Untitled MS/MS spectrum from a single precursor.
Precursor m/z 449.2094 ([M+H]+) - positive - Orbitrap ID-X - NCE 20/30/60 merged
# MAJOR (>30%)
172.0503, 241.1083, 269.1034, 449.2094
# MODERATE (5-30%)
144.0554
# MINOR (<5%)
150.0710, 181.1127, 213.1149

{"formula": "C24H25FN6O2", "smiles": "CC(C)c1nnc2c(=O)n(CC(=O)N3CCN(c4ccc(F)cc4)CC3)c3ccccc3n12"}
